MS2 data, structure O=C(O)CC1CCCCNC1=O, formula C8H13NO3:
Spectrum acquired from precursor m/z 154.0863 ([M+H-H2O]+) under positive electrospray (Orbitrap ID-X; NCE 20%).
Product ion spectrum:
```text
> (55.054 : 4) "C4H7+"
> (83.085 : 5) "C6H11+"
> (98.096 : 3) "C6H12N+"
> (126.091 : 23) "C7H12NO+"
> (154.086 : 100) "C8H12NO2+"
```
